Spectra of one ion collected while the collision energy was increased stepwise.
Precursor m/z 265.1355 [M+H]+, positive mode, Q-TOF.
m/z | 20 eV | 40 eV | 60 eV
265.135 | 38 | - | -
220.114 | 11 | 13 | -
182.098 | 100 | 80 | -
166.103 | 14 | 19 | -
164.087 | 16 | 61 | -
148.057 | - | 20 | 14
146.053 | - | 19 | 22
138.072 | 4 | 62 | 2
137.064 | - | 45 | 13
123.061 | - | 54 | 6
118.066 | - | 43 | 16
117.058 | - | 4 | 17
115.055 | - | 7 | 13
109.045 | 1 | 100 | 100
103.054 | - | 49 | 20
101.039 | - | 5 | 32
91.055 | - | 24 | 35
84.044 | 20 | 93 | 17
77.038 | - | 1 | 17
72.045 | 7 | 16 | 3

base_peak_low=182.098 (C10H13FNO+); base_peak_high=109.045 (C7H6F+)
fragments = 220.114 C13H15FNO+, 182.098 C10H13FNO+, 166.103 C10H13FN+, 164.087 C10H11FN+, 148.057 C9H7FN+, 146.053 C10H7F+, 138.072 C8H9FN+, 137.064 C8H8FN+
formula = C14H17FN2O2
smiles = NC1(C(=O)N2CCOC(c3ccccc3F)C2)CC1
